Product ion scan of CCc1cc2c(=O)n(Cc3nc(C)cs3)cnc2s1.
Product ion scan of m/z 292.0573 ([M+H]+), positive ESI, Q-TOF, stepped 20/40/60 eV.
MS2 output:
- +++ >30%: 112.022 [C5H6NS+]
- ++ 5-30%: 292.058 [C13H14N3OS2+]	72.003	70.995
- + <5%: 85.011	114.018	68.050
Collision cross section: 166.0
